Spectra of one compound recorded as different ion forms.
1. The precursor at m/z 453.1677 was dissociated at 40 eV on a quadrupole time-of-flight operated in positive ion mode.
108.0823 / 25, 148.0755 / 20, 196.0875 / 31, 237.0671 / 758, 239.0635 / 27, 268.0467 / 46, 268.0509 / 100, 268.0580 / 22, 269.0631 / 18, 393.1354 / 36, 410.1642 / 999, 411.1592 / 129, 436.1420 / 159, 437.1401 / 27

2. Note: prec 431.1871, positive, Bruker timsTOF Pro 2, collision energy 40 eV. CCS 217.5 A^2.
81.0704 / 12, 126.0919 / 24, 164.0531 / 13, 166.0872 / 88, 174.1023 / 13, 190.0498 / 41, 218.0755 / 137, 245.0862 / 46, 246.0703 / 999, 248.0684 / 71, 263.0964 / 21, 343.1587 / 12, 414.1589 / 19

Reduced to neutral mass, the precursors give 430.1785 from 453.1677 as [M+Na]+; 430.1798 from 431.1871 as [M+H]+.
{"formula": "C20H26N6O3S", "fragments": "from the [M+Na]+ precursor, 436.1420 C20H23N5NaO3S+, 411.1592 C20H23N6O2S+, 410.1642 C19H25N5NaO2S+, 393.1354 C19H22N4NaO2S+, 237.0671 C9H14N2NaO2S+", "smiles": "n1cn(-c2ccccc2CC)c(SCC(=O)NC2CCC(C(=O)NC(N)=O)CC2)n1"}
